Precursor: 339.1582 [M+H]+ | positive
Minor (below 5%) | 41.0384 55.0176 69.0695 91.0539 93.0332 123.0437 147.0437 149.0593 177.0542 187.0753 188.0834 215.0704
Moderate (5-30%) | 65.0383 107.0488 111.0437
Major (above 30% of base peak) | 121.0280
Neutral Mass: 338.1518
Candidate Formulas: C9H22F4N6OS (-0.8 ppm), C16H22F4O3 (+1.2 ppm), C13H23F5O4 (-2.1 ppm), C21H22O4 (-2.6 ppm), C14H28ClN2O3P (-5.0 ppm); 29 CHNOPSFCl formulas within 5 ppm
Formula: C21H22O4
Fragments: 121.0280 C7H5O2+, 107.0488 C7H7O+, 65.0383 C5H5+
Class: Phenylpropanoids and polyketides > Linear 1,3-diarylpropanoids
Np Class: Shikimates and Phenylpropanoids / Flavonoids / Chalcones
Smiles: c1cc(C(=O)C=Cc2cc(C(C)C(=C)C)c(O)cc2OC)ccc1O
Name: Licochalcone E
Main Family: Fabaceae
Instrument: Orbitrap ID-X
Collision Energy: 60% (normalized)
